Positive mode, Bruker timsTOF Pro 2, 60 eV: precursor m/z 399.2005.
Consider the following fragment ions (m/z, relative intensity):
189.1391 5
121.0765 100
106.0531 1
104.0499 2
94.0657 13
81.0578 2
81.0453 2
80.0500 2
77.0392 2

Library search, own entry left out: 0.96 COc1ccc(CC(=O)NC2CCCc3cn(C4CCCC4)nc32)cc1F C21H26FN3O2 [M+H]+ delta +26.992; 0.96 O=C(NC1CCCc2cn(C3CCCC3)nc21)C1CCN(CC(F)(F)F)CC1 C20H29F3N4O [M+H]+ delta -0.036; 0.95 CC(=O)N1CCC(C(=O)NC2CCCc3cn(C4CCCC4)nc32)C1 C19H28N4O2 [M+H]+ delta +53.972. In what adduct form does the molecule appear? [M+H]+. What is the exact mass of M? 398.1930. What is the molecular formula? C19H25F3N4O2. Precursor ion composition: C19H26F3N4O2+. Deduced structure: O=C(NC1CCCc2cn(C3CCCC3)nc21)C1CC(=O)N(CC(F)(F)F)C1.
